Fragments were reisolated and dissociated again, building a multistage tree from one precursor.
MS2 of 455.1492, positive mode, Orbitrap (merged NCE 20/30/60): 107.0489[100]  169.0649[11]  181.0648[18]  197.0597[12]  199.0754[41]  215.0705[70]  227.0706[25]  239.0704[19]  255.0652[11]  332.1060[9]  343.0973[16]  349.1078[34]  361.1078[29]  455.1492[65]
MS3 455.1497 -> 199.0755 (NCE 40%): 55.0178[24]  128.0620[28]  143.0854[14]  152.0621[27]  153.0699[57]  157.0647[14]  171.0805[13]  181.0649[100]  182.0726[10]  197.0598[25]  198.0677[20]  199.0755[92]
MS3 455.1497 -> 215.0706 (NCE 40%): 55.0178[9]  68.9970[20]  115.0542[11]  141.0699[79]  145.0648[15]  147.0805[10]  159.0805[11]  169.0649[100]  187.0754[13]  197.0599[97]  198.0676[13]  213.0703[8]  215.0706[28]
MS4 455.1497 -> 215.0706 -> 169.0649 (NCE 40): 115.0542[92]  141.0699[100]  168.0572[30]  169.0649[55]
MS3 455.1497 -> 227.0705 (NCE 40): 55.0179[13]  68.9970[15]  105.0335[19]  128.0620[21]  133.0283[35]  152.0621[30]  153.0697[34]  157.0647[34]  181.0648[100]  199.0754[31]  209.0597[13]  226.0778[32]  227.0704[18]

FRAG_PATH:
C28H23O6+ -(C15H12O4)-> C13H11O2+
C28H23O6+ -(C15H12O3)-> C13H11O3+ -(CH2O2)-> C12H9O+
C28H23O6+ -(C14H12O3)-> C14H11O3+
Precursor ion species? [M+H]+. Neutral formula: C28H22O6. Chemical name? Epsilon-viniferin. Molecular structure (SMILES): Oc1ccc(C=Cc2cc(O)cc3c2C(c2cc(O)cc(O)c2)C(c2ccc(O)cc2)O3)cc1. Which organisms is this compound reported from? Vitis vinifera, Gnetum parvifolium, Vitis heyneana and others.
